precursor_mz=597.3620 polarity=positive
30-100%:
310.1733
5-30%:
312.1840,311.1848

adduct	[2M+Na]+
formula	C14H21N7
fragments	310.1733 C14H21N7Na+
instrument	Bruker timsTOF Pro 2
collision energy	40 eV
